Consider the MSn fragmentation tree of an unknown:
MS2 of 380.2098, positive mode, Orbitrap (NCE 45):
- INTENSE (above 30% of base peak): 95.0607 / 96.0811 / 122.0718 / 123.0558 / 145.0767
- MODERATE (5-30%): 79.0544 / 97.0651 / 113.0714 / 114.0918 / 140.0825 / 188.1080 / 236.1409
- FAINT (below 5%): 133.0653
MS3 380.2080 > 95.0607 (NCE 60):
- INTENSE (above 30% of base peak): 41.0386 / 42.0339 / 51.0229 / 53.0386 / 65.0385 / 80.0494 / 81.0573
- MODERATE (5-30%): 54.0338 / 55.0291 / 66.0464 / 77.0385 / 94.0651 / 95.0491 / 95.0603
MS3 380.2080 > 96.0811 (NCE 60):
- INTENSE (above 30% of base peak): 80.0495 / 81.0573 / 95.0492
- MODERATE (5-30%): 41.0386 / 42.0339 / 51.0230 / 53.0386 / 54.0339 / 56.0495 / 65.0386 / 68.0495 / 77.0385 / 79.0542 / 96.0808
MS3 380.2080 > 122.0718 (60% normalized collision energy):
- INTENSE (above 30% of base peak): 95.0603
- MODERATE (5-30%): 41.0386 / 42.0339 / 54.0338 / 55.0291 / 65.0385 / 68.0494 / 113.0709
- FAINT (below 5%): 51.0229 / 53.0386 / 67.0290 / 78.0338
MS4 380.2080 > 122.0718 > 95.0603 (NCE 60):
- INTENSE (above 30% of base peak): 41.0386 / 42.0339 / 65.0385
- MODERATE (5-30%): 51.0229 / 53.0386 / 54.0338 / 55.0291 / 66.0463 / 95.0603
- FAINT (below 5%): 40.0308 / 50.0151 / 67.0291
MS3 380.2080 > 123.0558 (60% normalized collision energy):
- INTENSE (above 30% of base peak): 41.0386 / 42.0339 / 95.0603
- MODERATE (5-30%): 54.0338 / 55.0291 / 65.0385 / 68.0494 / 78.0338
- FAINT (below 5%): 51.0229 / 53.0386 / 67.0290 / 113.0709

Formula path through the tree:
C21H26N5O2+ -(C16H19N3O2)-> C5H7N2+
C21H26N5O2+ -(C15H16N4O2)-> C6H10N+
C21H26N5O2+ -(C15H18N2O2)-> C6H8N3+ -(CHN)-> C5H7N2+
C21H26N5O2+ -(C15H19N3O)-> C6H7N2O+
- What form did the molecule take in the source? [M+H]+
- MolecularFormula: C21H25N5O2
- Best-matching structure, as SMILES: Cc1cc(CC(=O)NC2CC(Cn3ccnc3-c3ccccc3)CC2O)n[nH]1
